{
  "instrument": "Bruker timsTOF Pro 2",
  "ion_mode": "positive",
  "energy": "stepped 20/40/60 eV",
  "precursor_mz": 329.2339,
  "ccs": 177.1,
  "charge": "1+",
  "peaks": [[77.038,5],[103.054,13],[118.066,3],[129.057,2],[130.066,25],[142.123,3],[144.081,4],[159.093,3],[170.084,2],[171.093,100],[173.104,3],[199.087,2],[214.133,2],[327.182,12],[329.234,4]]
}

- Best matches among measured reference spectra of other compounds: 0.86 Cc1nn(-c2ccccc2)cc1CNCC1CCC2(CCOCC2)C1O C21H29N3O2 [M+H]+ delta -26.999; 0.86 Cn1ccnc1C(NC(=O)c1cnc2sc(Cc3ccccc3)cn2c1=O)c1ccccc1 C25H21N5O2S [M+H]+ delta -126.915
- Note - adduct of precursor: [M+H]+
- What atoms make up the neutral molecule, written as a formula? C19H28N4O
- Annotated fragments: 171.093 C11H11N2+, 77.038 C6H5+
- Substructure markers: 77.038 = phenyl
- Degree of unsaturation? 8
- Structure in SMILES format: COC1CCN(CCNCc2cnc(C)n2-c2ccccc2)CC1
- Identify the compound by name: [2-(4-methoxypiperidin-1-yl)ethyl][(2-methyl-1-phenyl-1H-imidazol-5-yl)methyl]amine
